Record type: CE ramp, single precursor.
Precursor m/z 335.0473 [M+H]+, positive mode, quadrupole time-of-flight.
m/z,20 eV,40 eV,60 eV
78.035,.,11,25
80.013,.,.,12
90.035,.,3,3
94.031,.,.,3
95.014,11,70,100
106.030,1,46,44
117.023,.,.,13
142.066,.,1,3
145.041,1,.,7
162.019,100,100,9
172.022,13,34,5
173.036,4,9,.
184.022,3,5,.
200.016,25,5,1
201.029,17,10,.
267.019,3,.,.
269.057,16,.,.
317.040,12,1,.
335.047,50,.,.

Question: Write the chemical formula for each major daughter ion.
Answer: 317.040 C15H7F2N2O4+; 269.057 C14H9N2O4+; 201.029 C10H5N2O3+; 200.016 C8H4F2NO3+; 80.013 C4H2NO+
Question: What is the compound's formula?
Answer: C15H8F2N2O5
Question: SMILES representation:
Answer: O=C(Nc1ccc2c(c1)OC(F)(F)O2)c1cc(-c2ccco2)on1
